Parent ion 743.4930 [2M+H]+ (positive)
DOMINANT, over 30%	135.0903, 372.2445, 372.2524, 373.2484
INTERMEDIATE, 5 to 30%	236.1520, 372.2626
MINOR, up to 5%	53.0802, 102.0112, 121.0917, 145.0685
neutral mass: 371.2434
formula: C19H29N7O
fragments: 372.2524 C19H30N7O+; 236.1520 C11H18N5O+; 135.0903 C8H11N2+
smiles: CN(C)c1cc(N2CC(O)CC2CNCc2c3c(nn2C)CCC3)ncn1
instrument: Bruker timsTOF Pro 2
collision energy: stepped 20/40/60 eV
ccs: 269.9
